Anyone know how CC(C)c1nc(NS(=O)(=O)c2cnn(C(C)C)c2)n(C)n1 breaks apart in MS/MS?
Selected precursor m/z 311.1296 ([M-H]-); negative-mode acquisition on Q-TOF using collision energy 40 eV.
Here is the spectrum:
high, 30-100%: [109.0776 [C6H9N2-]; 129.9844; 138.0914; 240.0561 [C8H10N5O2S-]; 269.0836 [C9H13N6O2S-]; 295.0995 [C11H15N6O2S-]; 311.1307 [C12H19N6O2S-]]
mid, 5-30%: [67.0304 [C3H3N2-]; 95.0359 [C3H3N4-]; 101.9655; 110.0726 [C5H8N3-]; 137.0835 [C6H9N4-]; 161.0836; 173.0390 [C6H9N2O2S-]; 213.0449; 281.0822 [C10H13N6O2S-]]
low, 0-5%: [65.0155 [C3HN2-]; 66.0093; 124.0754; 170.9993]
Ion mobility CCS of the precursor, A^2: 176.4
